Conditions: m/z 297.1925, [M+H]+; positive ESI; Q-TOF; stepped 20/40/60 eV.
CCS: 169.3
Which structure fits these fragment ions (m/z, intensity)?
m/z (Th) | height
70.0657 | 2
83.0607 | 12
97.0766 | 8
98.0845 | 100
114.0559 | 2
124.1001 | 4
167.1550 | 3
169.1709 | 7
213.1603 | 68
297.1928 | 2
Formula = C14H24N4O3
Name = 4-methyl-2-[4-methyl-3-(3-methyl-1,2,4-oxadiazol-5-yl)piperazin-1-yl]pentanoic acid
Smiles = Cc1noc(C2CN(C(CC(C)C)C(=O)O)CCN2C)n1
